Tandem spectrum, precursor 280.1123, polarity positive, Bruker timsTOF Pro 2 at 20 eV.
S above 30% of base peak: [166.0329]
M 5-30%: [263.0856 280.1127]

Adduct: [M+H]+
Formula: C13H17N3O2S
Fragments: 263.0856 C13H15N2O2S+, 166.0329 C8H8NOS+
Neutral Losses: H3N (ammonia) to 263.0856
Smiles: CCSc1ccc(C(=O)NC2CCC(=O)NC2)cn1
